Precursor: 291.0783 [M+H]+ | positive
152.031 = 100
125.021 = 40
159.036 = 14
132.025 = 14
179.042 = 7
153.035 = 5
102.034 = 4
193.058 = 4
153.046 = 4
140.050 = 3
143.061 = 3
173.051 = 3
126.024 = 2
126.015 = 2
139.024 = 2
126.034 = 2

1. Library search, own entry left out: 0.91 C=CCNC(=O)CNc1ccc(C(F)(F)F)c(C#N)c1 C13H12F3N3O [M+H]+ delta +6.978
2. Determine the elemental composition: C12H13F3N2OS
3. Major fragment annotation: 132.025 C8H3FN+, 102.034 C7H4N+
4. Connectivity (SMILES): CC(CS(C)=O)Nc1cc(C#N)ccc1C(F)(F)F
5. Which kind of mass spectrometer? Bruker timsTOF Pro 2
6. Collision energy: 60 eV
7. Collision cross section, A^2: 159.4
